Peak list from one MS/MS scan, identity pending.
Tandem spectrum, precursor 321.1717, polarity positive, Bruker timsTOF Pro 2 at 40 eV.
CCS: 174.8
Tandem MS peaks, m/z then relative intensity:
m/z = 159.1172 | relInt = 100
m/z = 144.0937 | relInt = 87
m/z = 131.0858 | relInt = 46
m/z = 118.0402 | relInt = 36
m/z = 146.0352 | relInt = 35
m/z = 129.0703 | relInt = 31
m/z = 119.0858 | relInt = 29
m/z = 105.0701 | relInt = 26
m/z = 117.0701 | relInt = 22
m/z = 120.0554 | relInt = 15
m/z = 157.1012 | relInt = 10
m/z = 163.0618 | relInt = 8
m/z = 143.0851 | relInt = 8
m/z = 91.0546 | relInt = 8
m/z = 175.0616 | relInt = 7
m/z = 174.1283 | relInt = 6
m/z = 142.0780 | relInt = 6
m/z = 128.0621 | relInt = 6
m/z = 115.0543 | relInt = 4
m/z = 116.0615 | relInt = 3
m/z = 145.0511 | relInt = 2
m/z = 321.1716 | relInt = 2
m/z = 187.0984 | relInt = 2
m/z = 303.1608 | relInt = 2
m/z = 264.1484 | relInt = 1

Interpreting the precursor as [M+H]+ gives M = 321.1717 - 1.0073, i.e. 320.1644 Da.
30 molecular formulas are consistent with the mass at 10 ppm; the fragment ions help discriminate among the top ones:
C16H21FN4O2 -1.3 ppm, 94%
C19H20N4O +2.2 ppm, 95%
C12H17FN10 +7.0 ppm, 87%
C16H24N4OS -8.3 ppm, 94%
Most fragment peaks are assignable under C19H20N4O, so it is kept (+2.2 ppm, RDBE 12).
Fragment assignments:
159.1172 C12H15+, loss of C7H6N4O
146.0352 C7H4N3O+, loss of C12H17N
144.0937 C11H12+, loss of C8H9N4O
131.0858 C10H11+, loss of C9H10N4O
129.0703 C10H9+, loss of C9H12N4O
119.0858 C9H11+, loss of C10H10N4O
118.0402 C6H4N3+, loss of C13H17NO
117.0701 C9H9+, loss of C10H12N4O
105.0701 C8H9+, loss of C11H12N4O
Bond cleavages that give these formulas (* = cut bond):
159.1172 *CCCC(*)c1cc(C)cc(C)c1
146.0352 *C(=O)c1nccn2ccnc12
144.0937 *CCC(*)c1cc(C)cc(C)c1
131.0858 *CC(*)c1cc(C)cc(C)c1
Best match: Cc1cc(C)cc(C2CCCN2C(=O)c2nccn3ccnc23)c1 [C19H20N4O]
